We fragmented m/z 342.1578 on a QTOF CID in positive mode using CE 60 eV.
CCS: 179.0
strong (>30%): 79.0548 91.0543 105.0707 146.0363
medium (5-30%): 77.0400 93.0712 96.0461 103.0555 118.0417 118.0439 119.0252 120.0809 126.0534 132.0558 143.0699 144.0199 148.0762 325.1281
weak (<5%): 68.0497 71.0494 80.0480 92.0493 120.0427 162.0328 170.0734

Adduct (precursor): [M+H]+. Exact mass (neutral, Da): 341.1488. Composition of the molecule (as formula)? C17H19N5O3. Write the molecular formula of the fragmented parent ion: C17H20N5O3+. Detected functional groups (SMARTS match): amide; methoxy; pyrrolidine; pyrazole; pyrimidine. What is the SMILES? COC1C2CC3CN(C(=O)c4ccnc5c(C(N)=O)cnn45)C1C3C2.
